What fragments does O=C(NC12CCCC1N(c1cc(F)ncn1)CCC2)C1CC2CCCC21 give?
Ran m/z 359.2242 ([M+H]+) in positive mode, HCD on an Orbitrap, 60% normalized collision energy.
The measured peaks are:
mz = 95.086; height = 100; annotation = C7H11+ | mz = 79.054; height = 49; annotation = C6H7+ | mz = 220.125; height = 38; annotation = C12H15FN3+ | mz = 67.054; height = 34; annotation = C5H7+ | mz = 107.086; height = 24; annotation = C8H11+ | mz = 126.046; height = 22; annotation = C5H5FN3+ | mz = 114.046; height = 12; annotation = C4H5FN3+ | mz = 192.094; height = 11; annotation = C10H11FN3+ | mz = 124.112; height = 10; annotation = C8H14N+ | mz = 237.152; height = 9; annotation = C12H18FN4+ | mz = 55.054; height = 9; annotation = C4H7+ | mz = 93.070; height = 7; annotation = C7H9+ | mz = 72.045; height = 5; annotation = C3H6NO+ | mz = 81.070; height = 4; annotation = C6H9+ | mz = 91.054; height = 3; annotation = C7H7+ | mz = 55.018; height = 3; annotation = C3H3O+ | mz = 178.123; height = 2; annotation = C11H16NO+ | mz = 105.070; height = 2; annotation = C8H9+
